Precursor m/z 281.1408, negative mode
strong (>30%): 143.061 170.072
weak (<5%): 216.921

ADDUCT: [M-H]-
CANDIDATE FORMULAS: C16H18N4O (+0.1 ppm), C12H23FO6 (+0.7 ppm), C8H20ClFN8 (-1.0 ppm), C13H27FOS2 (-2.3 ppm); 9 CHNOPSFCl formulas within 5 ppm
FORMULA: C16H18N4O
FRAGMENTS: 170.072 C10H8N3-
SMILES: CC1(NC(=O)Nc2cnc(-c3ccccc3)nc2)CCC1
INSTRUMENT: Orbitrap ID-X
COLLISION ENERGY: NCE 60%
